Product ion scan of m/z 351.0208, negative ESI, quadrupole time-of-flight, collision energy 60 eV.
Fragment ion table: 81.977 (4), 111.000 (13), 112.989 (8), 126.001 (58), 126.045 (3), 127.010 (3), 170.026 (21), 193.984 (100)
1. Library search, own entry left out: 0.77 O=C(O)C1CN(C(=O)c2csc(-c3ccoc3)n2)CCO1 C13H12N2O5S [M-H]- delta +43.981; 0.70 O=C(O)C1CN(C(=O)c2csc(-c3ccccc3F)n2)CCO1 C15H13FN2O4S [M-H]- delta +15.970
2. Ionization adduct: [M-H]-
3. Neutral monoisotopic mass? 352.0285
4. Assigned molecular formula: C15H13ClN2O4S
5. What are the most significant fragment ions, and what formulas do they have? 193.984 C9H5ClNS-; 112.989 C4HO4-; 111.000 C6H4Cl-; 81.977 C3NS-
6. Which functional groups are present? carboxylic acid, amide, benzene ring, morpholine, thiazole, aryl chloride
7. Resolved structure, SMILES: C1CN(C(=O)c2csc(-c3ccc(Cl)cc3)n2)CC(C(=O)O)O1
